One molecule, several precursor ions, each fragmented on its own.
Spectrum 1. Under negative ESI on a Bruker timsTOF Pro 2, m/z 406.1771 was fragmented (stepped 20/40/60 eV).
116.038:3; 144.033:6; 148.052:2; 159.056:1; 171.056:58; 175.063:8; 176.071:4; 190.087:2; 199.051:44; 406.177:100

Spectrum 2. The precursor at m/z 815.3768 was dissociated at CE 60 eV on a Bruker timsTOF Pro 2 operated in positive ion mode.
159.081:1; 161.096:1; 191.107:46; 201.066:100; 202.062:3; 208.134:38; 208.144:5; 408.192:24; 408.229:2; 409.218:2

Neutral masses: 407.1844 from 406.1771 as [M-H]-, 407.1848 from 815.3768 as [2M+H]+.
{"formula": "C23H25N3O4", "fragments": "from the [M-H]- precursor, 199.051 C11H7N2O2-; 176.071 C10H10NO2-; 175.063 C10H9NO2-; 171.056 C10H7N2O-; 144.033 C8H4N2O-", "smiles": "COc1ccc(C2CCCN2C(=O)CCc2nc(=O)c3ccccc3[nH]2)cc1OC"}
